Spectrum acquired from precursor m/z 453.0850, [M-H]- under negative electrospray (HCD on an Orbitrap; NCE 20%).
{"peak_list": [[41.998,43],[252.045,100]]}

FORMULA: C19H17F3N4O4S
GROUPS: amide; sulfonamide; benzene ring; trifluoromethyl
NAME: 5-[4-(DIMETHYLSULFAMOYL)PHENYL]-N-{[4-(TRIFLUOROMETHYL)PHENYL]METHYL}-1,3,4-OXADIAZOLE-2-CARBOXAMIDE
SMILES: CN(C)S(=O)(=O)c1ccc(-c2nnc(C(=O)NCc3ccc(C(F)(F)F)cc3)o2)cc1
